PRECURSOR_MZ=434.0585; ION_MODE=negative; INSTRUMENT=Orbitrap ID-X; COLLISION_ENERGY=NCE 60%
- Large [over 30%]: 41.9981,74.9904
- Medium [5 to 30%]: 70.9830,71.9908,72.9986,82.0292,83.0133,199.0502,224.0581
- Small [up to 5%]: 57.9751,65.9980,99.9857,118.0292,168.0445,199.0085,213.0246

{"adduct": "[M-H]-", "formula": "C19H18ClN3O5S", "name": "cloxacillin", "smiles": "Cc1onc(-c2ccccc2Cl)c1C(=O)NC1C(=O)N2C1SC(C)(C)C2C(=O)O"}
